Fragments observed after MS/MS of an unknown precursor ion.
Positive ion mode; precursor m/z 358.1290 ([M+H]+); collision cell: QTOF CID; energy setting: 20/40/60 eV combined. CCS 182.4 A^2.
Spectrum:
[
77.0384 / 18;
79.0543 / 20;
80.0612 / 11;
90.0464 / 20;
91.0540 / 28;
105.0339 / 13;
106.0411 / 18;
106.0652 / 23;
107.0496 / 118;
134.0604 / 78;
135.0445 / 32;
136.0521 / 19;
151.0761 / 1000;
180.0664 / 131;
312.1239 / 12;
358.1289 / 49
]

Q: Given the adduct [M+H]+, what is the neutral mass? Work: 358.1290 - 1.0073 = 357.1217 Da.
74 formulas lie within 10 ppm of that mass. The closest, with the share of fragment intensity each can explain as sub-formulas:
C12H19N7O4S -0.6 ppm, 99%
C19H19NO6 +1.4 ppm, 99%
C16H20FNO7 -1.8 ppm, 99%
C14H20ClN5O4 +3.8 ppm, 99%
Parsimony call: C19H19NO6 (+1.4 ppm, RDBE 11) beats C12H19N7O4S, which covers the fragments equally but needs more heteroatom kinds.
How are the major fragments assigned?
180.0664 C9H10NO3+, loss of C10H10O3
151.0761 C9H11O2+, loss of C10H9NO4
135.0445 C8H7O2+, loss of C11H13NO4
134.0604 C8H8NO+, loss of C11H12O5
107.0496 C7H7O+, loss of C12H13NO5; hydroxybenzyl
Bond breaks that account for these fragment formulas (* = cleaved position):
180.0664 *N1CC(C(=O)O)Oc2ccccc21
151.0761 *Cc1ccc(OC)c(OC)c1
135.0445 *c1ccc(OC)c(OC)c1
134.0604 *C1CN(*)c2ccccc2O1
Thus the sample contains 4-[2-(3,4-dimethoxyphenyl)acetyl]-3,4-dihydro-2H-1,4-benzoxazine-2-carboxylic acid (C19H19NO6), drawn as COc1ccc(CC(=O)N2CC(C(=O)O)Oc3ccccc32)cc1OC.
